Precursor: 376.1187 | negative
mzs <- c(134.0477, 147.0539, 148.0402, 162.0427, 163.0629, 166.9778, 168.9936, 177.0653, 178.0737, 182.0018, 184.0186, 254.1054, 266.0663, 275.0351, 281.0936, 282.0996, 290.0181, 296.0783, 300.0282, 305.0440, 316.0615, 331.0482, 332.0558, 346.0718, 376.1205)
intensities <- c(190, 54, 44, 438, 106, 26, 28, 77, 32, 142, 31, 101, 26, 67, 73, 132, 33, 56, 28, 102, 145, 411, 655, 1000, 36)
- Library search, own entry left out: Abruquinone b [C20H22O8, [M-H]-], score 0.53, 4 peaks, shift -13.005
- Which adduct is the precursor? [M-H]-
- Formula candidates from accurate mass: C17H20ClN5O3 (+1.4 ppm), C15H16FN7O4 (+3.2 ppm), C13H26F2NO5PS (+5.9 ppm), C18H20F5NS (+6.1 ppm), C17H25F2NO2S2 (-9.3 ppm); 107 CHNOPSFCl formulas within 10 ppm
- From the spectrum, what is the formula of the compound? C17H20ClN5O3
- Precursor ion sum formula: C17H19ClN5O3-
- Moieties: methoxy, benzene ring, pyrimidine, aryl chloride
- Which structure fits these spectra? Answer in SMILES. CCOc1c(Cl)cc(CNc2cc(COC)nc3ncnn23)cc1OC
- Which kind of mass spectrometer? Bruker timsTOF Pro 2
- CE: 40 eV
- Collision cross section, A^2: 195.7
